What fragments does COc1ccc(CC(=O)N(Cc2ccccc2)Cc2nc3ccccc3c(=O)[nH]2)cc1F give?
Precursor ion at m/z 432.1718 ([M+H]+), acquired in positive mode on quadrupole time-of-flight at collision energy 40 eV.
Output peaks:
picco 91.0544: 100 (C7H7+)
picco 120.0811: 6 (C8H10N+)
picco 139.0559: 18 (C8H8FO+)
picco 147.0558: 18 (C8H7N2O+)
picco 174.0671: 5
picco 176.0817: 3 (C9H10N3O+)
picco 266.1295: 26
